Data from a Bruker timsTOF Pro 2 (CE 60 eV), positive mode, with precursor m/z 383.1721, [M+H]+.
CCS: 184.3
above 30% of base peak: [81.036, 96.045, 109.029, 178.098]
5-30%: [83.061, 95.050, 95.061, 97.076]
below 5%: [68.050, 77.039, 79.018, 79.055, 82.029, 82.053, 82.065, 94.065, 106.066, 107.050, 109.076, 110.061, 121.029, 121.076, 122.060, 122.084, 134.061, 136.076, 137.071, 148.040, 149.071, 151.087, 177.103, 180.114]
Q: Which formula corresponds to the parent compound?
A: C20H22N4O4
Q: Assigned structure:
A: Cc1cc(CN2CCN(C(=O)c3ccc(Cn4ccccc4=O)o3)CC2)on1
